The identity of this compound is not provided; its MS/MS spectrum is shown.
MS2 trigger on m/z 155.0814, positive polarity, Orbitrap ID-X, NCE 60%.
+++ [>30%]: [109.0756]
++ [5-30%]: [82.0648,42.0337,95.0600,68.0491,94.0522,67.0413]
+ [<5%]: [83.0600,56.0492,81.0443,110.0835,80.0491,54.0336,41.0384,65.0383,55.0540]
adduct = [M+H]+
neutral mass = 154.0742
precursor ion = C7H11N2O2+
fragments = 110.0835 C6H10N2+; 109.0756 C6H9N2+; 95.0600 C5H7N2+; 94.0522 C5H6N2+; 83.0600 C4H7N2+; 81.0443 C4H5N2+
neutral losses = CH2O2 (formic acid (or H2O + CO)) to 109.0756, C3H6O2 (C3H6O2 (methyl acetate or propionic acid)) to 81.0443
formula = C7H10N2O2
rdbe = 4
groups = carboxylic acid, pyrazole
smiles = CC(C(=O)O)c1ccnn1C
